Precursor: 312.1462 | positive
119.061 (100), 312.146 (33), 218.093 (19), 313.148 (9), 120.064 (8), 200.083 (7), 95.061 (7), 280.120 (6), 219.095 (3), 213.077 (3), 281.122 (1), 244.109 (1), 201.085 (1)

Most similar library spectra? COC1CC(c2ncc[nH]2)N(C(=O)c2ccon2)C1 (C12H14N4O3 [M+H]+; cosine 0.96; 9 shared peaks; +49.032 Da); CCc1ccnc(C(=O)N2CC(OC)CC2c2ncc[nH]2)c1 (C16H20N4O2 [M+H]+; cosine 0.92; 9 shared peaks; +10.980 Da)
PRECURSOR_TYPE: [M+H]+
Enter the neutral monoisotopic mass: 311.1382
Possible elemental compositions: C10H23Cl2N7 (-0.9 ppm), C16H17N5O2 (+2.2 ppm), C13H21ClF3N3 (+4.2 ppm), C15H21NO6 (+6.5 ppm), C14H27Cl2NO2 (-9.5 ppm); 28 CHNOPSFCl formulas within 10 ppm
Suggest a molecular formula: C16H17N5O2
State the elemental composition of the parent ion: C16H18N5O2+
Predicted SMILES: N#Cc1ccc(C(=O)N2CC(OC)CC2c2ncc[nH]2)nc1C
Which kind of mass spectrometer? Bruker timsTOF Pro 2
Which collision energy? 20 eV
Collision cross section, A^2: 177.2
